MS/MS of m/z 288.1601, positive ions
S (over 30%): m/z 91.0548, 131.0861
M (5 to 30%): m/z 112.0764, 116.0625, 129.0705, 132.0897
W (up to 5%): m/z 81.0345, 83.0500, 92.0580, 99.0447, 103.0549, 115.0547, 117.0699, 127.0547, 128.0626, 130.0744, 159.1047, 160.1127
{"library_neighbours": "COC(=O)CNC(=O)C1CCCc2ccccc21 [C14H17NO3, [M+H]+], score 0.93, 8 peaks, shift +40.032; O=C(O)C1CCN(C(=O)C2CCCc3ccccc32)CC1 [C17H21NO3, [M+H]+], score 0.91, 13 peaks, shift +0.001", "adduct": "[M+H]+", "neutral_mass": "287.1521", "formula": "C17H21NO3", "fragments": "131.0861 C10H11+; 129.0705 C10H9+; 128.0626 C10H8+; 116.0625 C9H8+; 115.0547 C9H7+; 112.0764 C6H10NO+; 99.0447 C5H7O2+; 91.0548 C7H7+", "diagnostic_ions": "91.0548 = benzyl/tropylium", "smiles": "CN(CC1CCc2ccccc21)C(=O)C1(C(=O)O)CCC1", "instrument": "Bruker timsTOF Pro 2", "collision_energy": "40 eV", "ccs": "162.9"}
